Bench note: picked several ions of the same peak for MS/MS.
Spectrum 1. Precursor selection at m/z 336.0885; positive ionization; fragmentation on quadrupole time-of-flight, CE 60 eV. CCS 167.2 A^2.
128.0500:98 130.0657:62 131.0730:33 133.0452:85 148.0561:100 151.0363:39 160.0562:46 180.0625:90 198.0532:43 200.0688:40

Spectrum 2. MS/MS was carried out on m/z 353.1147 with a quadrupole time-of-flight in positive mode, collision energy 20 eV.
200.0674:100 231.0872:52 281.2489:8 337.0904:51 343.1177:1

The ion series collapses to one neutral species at 335.0812 from 336.0885 as [M+H]+; 335.0809 from 353.1147 as [M+NH4]+.
What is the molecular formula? C14H16F3NO3S. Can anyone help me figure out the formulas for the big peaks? from the [M+H]+ precursor, 200.0688 C10H9F3N+, 198.0532 C10H7F3N+, 180.0625 C10H8F2N+, 133.0452 C9H6F+, 131.0730 C9H9N+. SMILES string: O=S(=O)(C1CC1)N1CCOC(c2ccccc2C(F)(F)F)C1.
